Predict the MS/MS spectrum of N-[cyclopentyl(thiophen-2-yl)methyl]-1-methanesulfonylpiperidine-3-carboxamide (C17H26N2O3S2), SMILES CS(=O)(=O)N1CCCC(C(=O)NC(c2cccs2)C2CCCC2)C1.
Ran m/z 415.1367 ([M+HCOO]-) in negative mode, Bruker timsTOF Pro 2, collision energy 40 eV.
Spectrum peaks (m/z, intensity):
abundant (above 30% of base peak): m/z 291.154 [C16H23N2OS-]
less abundant (5-30%): m/z 82.997 [C4H3S-]; 207.150 [C12H19N2O-]; 262.126 [C15H20NOS-]; 369.132 [C17H25N2O3S2-]
low abundance (below 5%): m/z 78.986 [CH3O2S-]; 178.123 [C11H16NO-]; 222.082
